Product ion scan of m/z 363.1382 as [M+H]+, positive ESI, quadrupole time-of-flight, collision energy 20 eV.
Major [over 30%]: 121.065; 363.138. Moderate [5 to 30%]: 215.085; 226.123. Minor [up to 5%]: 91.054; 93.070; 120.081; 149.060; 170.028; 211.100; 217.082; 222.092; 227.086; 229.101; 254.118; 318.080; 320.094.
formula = C18H22N2O4S
precursor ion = C18H23N2O4S+
fragments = 318.080 C16H16NO4S+, 226.123 C15H16NO+, 121.065 C8H9O+, 91.054 C7H7+
neutral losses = C2H7N (dimethylamine or ethylamine) to 318.080
groups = amide; methoxy; sulfonamide; benzene ring
smiles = COc1ccccc1CC(=O)Nc1cc(S(=O)(=O)N(C)C)ccc1C
